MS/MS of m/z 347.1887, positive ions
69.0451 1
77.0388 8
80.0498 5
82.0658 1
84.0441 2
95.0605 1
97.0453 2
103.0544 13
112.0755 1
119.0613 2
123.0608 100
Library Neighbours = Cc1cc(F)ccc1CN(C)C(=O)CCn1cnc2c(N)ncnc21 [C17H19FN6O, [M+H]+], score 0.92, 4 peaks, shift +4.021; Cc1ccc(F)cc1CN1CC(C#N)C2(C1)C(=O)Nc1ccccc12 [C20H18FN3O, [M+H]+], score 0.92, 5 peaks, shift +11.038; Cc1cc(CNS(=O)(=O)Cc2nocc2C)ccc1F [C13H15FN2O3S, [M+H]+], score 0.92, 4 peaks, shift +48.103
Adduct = [M+H]+
Formula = C18H23FN4O2
Fragments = 123.0608 C8H8F+, 103.0544 C8H7+, 77.0388 C6H5+
Diagnostic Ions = 77.0388 = phenyl
Smiles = COC1CC(c2ncc[nH]2)N(CC(=O)NCc2ccc(C)c(F)c2)C1
Name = N-[(3-fluoro-4-methylphenyl)methyl]-2-[(4R)-2-(1H-imidazol-2-yl)-4-methoxypyrrolidin-1-yl]acetamide
Instrument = Bruker timsTOF Pro 2
Collision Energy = 60 eV
Ccs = 188.6
